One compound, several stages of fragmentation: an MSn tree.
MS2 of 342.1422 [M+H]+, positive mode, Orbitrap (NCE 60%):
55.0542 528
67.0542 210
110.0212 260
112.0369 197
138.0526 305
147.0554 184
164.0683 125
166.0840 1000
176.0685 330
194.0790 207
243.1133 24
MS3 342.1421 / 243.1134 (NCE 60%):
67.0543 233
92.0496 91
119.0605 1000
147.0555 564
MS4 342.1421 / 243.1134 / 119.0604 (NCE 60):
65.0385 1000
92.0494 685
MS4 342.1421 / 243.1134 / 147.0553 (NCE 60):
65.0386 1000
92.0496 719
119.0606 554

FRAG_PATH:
C16H19F3N3O2+, minus C2H4F3N gives C14H15N2O2+, minus C7H8O2 gives C7H7N2+
C16H19F3N3O2+, minus C2H4F3N gives C14H15N2O2+, minus C6H8O gives C8H7N2O+
Which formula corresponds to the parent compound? C16H18F3N3O2
Which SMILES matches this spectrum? O=C1CN(C(=O)C2CCN(CC(F)(F)F)CC2)c2ccccc2N1
